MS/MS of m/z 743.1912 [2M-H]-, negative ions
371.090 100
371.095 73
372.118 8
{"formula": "C18H17ClN4O3", "precursor_ion": "C36H33Cl2N8O6-", "instrument": "Bruker timsTOF Pro 2", "collision_energy": "20 eV", "ccs": "267.0"}
